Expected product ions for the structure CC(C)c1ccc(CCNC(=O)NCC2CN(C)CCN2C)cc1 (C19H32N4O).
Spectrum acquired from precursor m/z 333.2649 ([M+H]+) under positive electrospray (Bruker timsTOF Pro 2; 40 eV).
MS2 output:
> 30 %: 127.124	170.130
5–30 %: 70.066	82.065	84.081	112.100	113.072	125.108	144.150
≤ 5 %: 72.081	96.082	97.077
